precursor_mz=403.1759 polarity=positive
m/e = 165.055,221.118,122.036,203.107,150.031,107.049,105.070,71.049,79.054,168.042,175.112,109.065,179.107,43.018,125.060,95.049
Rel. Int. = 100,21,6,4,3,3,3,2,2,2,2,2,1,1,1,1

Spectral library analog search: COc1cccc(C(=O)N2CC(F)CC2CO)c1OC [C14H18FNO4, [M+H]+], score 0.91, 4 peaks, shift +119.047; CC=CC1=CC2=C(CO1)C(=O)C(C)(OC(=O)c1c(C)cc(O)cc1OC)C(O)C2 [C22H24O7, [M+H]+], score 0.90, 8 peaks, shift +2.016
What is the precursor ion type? [M+H]+
Formula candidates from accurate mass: C15H23F5N4O3 (-1.0 ppm), C9H24F5N8O2P (+1.6 ppm), C13H28FN4O7P (+1.6 ppm), C14H24FN8O3P (-1.7 ppm), C22H26O7 (+1.9 ppm); 62 CHNOPSFCl formulas within 5 ppm
Candidate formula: C22H26O7
Write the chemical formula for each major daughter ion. 221.118 C13H17O3+, 165.055 C9H9O3+, 122.036 C7H6O2+
Structure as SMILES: CCCC1=CC2=C(CO1)C(=O)C(C)(O)C(OC(=O)c1c(C)cc(OC)cc1O)C2
Which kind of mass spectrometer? Orbitrap ID-X
Collision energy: stepped or merged NCE 15/20/60
